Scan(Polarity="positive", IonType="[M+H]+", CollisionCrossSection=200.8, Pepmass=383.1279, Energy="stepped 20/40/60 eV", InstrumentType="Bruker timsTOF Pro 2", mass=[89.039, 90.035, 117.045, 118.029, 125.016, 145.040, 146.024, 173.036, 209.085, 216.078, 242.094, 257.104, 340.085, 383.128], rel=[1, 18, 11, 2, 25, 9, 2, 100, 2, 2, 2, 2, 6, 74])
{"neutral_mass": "382.1197", "precursor_ion": "C20H20ClN4O2+", "diagnostic_ions": "125.016 = chlorobenzyl", "formula": "C20H19ClN4O2", "smiles": "O=C(c1ccc(-c2ncon2)cc1)N1CCN(Cc2cccc(Cl)c2)CC1"}
